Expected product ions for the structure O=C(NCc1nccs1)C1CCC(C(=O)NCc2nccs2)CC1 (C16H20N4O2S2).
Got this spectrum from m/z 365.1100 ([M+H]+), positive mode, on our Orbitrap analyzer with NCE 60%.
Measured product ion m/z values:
79.0544: 11 C6H7+
81.0701: 100 C6H9+
86.0061: 3 C3H4NS+
98.0062: 77 C4H4NS+
115.0329: 44 C4H7N2S+
116.0169: 10
